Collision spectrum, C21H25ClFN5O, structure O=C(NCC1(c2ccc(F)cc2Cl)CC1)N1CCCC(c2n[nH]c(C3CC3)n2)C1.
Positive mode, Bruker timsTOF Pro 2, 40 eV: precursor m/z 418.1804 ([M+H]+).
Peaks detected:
Ion m/z	RA	Ion
162.1032	30
164.1184	41	C9H14N3+
174.1032	40
176.1186	156	C10H14N3+
183.0377	34	C10H9ClF+
193.1452	132	C10H17N4+
202.0982	77	C11H12N3O+
219.1248	999	C11H15N4O+
Ion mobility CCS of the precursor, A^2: 191.1
